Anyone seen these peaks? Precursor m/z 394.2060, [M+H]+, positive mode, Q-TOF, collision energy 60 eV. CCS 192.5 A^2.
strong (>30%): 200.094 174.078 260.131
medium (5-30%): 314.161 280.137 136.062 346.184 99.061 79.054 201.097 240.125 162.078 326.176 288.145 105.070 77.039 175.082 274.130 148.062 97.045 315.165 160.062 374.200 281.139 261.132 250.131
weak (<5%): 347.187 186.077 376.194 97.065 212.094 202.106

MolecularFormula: C19H25F2N5O2
Key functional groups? alcohol; piperidine; imidazole; pyrimidine
Structure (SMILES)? OC1(Cn2cnc3c(N4C5CCCC4CC(F)(F)C5)ncnc32)CCOCC1
